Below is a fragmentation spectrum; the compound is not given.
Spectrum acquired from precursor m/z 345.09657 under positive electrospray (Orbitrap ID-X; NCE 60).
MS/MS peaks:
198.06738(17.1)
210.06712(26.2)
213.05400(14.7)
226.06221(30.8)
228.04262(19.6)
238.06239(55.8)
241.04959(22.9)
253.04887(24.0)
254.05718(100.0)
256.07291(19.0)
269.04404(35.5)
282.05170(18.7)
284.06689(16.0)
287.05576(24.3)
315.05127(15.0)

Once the [M+H]+ adduct is accounted for, M = 345.09657 - 1.0073 = 344.0893 Da.
At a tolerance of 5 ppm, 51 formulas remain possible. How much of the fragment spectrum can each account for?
C18H16O7 -0.9 ppm, 97%
C13H17ClN4O5 +1.6 ppm, 97%
C12H17N4O6P +2.1 ppm, 97%
C11H16N6O5S -2.9 ppm, 96%
C11H13FN6O6 +3.6 ppm, 97%
Fragment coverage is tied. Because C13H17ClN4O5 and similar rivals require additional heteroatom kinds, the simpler C18H16O7 is chosen (-0.9 ppm; RDBE 11).
Fragment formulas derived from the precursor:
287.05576 C15H11O6+, loss of C3H6O
282.05170 C16H10O5+, loss of C2H7O2
269.04404 C15H9O5+, loss of C3H8O2
256.07291 C15H12O4+, loss of C3H5O3
254.05718 C15H10O4+, loss of C3H7O3
253.04887 C15H9O4+, loss of C3H8O3
238.06239 C15H10O3+, loss of C3H7O4
What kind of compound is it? Benzenoids > Anthracenes
Conclusion: Obtusin, C18H16O7, Oc1c(OC)c(OC)cc2c1C(=O)c1c(cc(C)c(O)c1OC)C2=O.
